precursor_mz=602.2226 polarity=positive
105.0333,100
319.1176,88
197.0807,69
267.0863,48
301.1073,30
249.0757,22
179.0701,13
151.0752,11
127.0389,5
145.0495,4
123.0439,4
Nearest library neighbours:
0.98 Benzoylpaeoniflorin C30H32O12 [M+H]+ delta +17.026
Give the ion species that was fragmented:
[M+NH4]+
Best-fit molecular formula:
C30H32O12
Index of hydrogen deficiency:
15
Compound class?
Lipids and lipid-like molecules / Prenol lipids
Biosynthetic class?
Terpenoids > Monoterpenoids
Putative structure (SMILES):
CC12CC(O)C3CC1(OC1OC(COC(=O)c4ccccc4)C(O)C(O)C1O)C3(COC(=O)c1ccccc1)C(=O)O2
Identified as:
Benzoylalbiflorin
Has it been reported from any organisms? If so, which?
Paeonia lactiflora, Paeonia veitchii, Paeonia delavayi
MS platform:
Orbitrap ID-X
Energy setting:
20% (normalized)
